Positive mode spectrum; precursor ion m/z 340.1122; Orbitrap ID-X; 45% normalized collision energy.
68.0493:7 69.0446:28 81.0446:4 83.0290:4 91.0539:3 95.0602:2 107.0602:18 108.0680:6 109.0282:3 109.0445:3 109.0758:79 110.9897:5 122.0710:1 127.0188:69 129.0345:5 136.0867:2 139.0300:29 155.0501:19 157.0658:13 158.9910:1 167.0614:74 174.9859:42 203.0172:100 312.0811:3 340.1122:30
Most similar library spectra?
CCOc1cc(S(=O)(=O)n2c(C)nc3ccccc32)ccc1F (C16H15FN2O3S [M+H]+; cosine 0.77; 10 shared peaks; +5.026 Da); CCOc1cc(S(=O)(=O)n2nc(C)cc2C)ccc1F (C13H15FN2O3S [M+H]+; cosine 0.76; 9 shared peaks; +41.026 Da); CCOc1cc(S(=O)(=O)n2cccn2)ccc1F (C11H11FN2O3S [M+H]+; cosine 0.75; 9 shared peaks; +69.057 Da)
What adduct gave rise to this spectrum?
[M+H]+
Formula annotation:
C15H18FN3O3S
Main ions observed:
203.0172 C8H8FO3S+, 174.9859 C6H4FO3S+, 109.0758 C6H9N2+, 107.0602 C6H7N2+, 69.0446 C3H5N2+
Q: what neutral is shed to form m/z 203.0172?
C7H11N3
Annotated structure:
N1(S(=O)(=O)c2ccc(OCC)c(F)c2)CC(Cn2ccnc2)C1
Give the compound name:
1-{[1-(4-ethoxy-3-fluorobenzenesulfonyl)azetidin-3-yl]methyl}-1H-imidazole
